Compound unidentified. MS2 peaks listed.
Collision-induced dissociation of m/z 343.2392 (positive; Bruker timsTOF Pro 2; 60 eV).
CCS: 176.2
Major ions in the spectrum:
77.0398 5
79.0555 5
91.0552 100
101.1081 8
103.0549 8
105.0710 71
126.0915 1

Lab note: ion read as [M+H]+, so M = 343.2392 - 1.0073 = 342.2319 Da.
Mass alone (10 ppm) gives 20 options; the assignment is C21H30N2O2, error +3.5 ppm, RDBE 8.
Here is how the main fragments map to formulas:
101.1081 C5H13N2+, loss of C16H18O2
79.0555 C6H7+, loss of C15H24N2O2
77.0398 C6H5+, loss of C15H26N2O2; phenyl
Q: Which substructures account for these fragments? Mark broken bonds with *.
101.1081 *N1CCCN(*)CC1
79.0555 *c1ccccc1
77.0398 *c1ccccc1
Conclusion: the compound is CCC(CC)(C(=O)N1CCCN(C(=O)C2CC2)CC1)c1ccccc1, formula C21H30N2O2.
